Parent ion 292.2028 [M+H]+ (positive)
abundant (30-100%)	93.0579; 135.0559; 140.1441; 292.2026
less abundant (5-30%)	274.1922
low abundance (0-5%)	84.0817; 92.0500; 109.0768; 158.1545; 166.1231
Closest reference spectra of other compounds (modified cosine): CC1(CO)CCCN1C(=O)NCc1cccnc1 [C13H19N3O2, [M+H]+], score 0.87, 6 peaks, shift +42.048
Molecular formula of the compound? C16H25N3O2
Fragmentation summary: 140.1441 C9H18N+, 135.0559 C7H7N2O+, 93.0579 C6H7N+
Compound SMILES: CC(C)(C)C1CCN(C(=O)NCc2cccnc2)CC1O
Instrument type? Bruker timsTOF Pro 2
Collision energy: 20/40/60 eV combined
CCS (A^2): 177.8
